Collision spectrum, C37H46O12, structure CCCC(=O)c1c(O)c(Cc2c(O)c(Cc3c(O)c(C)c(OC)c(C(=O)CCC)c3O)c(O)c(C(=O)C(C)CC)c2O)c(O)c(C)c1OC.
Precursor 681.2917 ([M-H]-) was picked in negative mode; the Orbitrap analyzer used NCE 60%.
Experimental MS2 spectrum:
- High: 208.0735, 209.0812, 221.0813
- Mid: 125.0240, 137.0240, 153.0554, 165.0917, 166.0268, 203.0708, 205.0500, 223.0968, 233.0811, 235.0968
- Low: 125.0605, 163.0032, 220.0735
